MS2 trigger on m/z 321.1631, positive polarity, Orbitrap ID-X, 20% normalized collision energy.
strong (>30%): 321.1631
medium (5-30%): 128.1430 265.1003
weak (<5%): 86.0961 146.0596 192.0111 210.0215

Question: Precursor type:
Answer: [M+H]+
Question: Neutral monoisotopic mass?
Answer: 320.1558
Question: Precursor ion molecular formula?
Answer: C17H25N2O2S+
Question: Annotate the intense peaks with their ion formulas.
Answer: 265.1003 C13H17N2O2S+, 128.1430 C8H18N+
Question: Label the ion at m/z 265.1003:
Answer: C13H17N2O2S+
Question: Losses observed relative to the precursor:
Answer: C4H8 (butene) to 265.1003
Question: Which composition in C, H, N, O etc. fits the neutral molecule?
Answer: C17H24N2O2S
Question: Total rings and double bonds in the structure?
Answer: 7
Question: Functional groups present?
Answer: sulfonamide; benzene ring; pyridine
Question: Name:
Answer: N,N-dibutyl-8-quinolinesulfonamide
Question: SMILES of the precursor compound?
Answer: S(=O)(=O)(c1cccc2cccnc12)N(CCCC)CCCC
